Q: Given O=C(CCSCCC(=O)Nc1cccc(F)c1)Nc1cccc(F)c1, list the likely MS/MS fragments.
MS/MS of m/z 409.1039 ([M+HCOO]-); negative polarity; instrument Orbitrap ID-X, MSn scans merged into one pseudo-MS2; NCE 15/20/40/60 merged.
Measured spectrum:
41.0030 25 C2HO-
50.0033 82 C3N-
90.0346 184 C6H4N-
110.0407 999 C6H5FN-
152.0511 53
164.0509 209
198.0379 683
